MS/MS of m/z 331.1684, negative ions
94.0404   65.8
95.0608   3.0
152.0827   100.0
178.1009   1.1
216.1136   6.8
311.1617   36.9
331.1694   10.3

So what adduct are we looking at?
[M-H]-
Formulas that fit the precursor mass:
C16H21FN6O (-1.2 ppm), C15H25F5O2 (-5.4 ppm), C11H27F2N4O3P (-9.7 ppm); 35 CHNOPSFCl formulas within 10 ppm
Formula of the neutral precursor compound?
C16H21FN6O
Annotated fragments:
311.1617 C16H19N6O-, 152.0827 C7H10N3O-, 94.0404 C4H4N3-
Please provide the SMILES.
C1(CN(C)C(=O)c2cc(CC)n[nH]2)CC(F)CN1c1ccncn1
What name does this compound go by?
3-ethyl-N-{[(2S,4S)-4-fluoro-1-(pyrimidin-4-yl)pyrrolidin-2-yl]methyl}-N-methyl-1H-pyrazole-5-carboxamide
MS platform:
Bruker timsTOF Pro 2
Which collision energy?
20 eV
Collision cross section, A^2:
190.7
